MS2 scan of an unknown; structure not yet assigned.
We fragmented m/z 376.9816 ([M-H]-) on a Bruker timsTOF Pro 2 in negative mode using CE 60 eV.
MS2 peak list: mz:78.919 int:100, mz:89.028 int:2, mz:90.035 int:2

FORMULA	C12H15BrN2O5S
NAME	ethyl 3-bromo-4-[(1-carbamoylethyl)sulfamoyl]benzoate
SMILES	CCOC(=O)c1ccc(S(=O)(=O)NC(C)C(N)=O)c(Br)c1
